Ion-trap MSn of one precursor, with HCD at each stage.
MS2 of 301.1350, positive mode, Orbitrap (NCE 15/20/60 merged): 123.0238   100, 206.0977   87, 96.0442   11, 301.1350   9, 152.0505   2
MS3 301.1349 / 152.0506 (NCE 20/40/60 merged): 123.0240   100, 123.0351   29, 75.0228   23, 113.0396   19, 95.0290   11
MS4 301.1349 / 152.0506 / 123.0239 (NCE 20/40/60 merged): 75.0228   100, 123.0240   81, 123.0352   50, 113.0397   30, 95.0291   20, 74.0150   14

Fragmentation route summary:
C17H18FN2O2+, minus C9H11NO gives C8H7FNO+, minus CH3N gives C7H4FO+
Q: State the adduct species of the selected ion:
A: [M+H]+
Q: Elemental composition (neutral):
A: C17H17FN2O2
Q: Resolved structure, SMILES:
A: O=C(c1ccccc1F)N1CCC(Oc2ccccn2)CC1
